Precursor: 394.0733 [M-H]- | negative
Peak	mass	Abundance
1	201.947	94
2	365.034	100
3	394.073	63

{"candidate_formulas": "C18H19Cl2N3O3 (+0.6 ppm), C9H14F5N7O3S (+1.7 ppm), C15H15FN5O5P (+2.8 ppm); 173 CHNOPSFCl formulas within 10 ppm", "formula": "C18H19Cl2N3O3", "groups": "amide, benzene ring, pyridine, morpholine, aryl chloride", "smiles": "CCOc1c(Cl)cc(NC(=O)c2cncc(N3CCOCC3)c2)cc1Cl", "instrument": "Bruker timsTOF Pro 2", "collision_energy": "20/40/60 eV combined", "ccs": "200.4"}
